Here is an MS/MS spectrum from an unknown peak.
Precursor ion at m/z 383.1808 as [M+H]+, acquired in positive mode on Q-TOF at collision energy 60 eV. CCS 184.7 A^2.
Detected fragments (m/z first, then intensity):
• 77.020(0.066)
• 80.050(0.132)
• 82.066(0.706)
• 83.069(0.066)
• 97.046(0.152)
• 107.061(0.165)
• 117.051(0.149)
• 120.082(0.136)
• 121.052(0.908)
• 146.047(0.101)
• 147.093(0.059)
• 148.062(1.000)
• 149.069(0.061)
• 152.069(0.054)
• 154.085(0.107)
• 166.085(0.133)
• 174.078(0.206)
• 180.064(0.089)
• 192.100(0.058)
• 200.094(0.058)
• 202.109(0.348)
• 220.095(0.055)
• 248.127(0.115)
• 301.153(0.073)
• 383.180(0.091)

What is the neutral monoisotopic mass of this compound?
382.1729
Proposed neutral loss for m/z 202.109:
C7H10F3NO
Elemental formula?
C17H21F3N6O
Unsaturation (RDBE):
9
Which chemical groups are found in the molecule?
amide; aniline nitrogen; piperidine; trifluoromethyl
Putative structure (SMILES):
C1(C(F)(F)F)CCCN(C(=O)C2CCN(c3ccc4nncn4n3)CC2)C1
